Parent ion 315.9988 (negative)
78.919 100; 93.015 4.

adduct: [M-H]-
formula: C12H13BrFNO3
precursor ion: C12H12BrFNO3-
fragments: 93.015 C6H2F-, 78.919 Br-
diagnostic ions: 78.919 = bromide
smiles: CC(C)C(NC(=O)c1cc(Br)ccc1F)C(=O)O
instrument: Bruker timsTOF Pro 2
collision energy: 60 eV
ccs: 165.6
